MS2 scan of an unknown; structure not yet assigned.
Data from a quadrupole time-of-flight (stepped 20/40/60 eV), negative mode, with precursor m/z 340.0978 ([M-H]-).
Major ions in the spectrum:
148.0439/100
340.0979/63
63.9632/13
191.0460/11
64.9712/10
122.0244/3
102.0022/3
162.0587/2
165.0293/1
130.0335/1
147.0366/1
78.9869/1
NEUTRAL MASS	341.1045
PRECURSOR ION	C14H18N3O5S-
FORMULA	C14H19N3O5S
SMILES	O=C(NCCS(=O)(=O)NCC1CCC1)c1ccc([N+](=O)[O-])cc1
